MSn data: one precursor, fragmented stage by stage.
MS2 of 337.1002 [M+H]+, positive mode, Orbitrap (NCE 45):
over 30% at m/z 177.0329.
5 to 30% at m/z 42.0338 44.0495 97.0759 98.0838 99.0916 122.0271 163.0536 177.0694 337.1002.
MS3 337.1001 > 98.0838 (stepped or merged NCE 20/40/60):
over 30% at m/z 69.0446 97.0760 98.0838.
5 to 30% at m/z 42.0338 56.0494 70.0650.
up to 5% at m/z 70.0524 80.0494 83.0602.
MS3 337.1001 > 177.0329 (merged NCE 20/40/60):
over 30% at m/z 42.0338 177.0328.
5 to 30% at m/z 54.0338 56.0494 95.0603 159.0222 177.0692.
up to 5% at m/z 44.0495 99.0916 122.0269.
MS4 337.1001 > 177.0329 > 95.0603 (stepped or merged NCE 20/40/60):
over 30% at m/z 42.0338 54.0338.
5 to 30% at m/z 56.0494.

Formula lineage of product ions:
C11H21N4O4S2+ -(C6H11N2O4S2)-> C5H10N2+
Identify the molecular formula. C11H20N4O4S2
SMILES: Cc1nc(S(=O)(=O)N2CCCN(S(C)(=O)=O)CC2)cn1C
